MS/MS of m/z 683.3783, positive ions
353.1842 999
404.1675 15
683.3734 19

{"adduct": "[2M+Na]+", "formula": "C19H26N2O3", "precursor_ion": "C38H52N4NaO6+", "instrument": "Bruker timsTOF Pro 2", "collision_energy": "20 eV", "ccs": "257.5"}
